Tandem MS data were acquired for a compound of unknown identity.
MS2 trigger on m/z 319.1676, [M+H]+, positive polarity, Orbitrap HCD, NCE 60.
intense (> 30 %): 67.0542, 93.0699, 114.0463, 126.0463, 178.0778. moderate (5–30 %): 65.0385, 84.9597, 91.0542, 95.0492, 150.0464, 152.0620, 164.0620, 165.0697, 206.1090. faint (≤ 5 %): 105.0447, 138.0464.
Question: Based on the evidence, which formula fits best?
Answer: C15H19FN6O
Question: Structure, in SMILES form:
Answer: COCc1cn(C2CC3CCC(C2)N3c2ncc(F)cn2)nn1
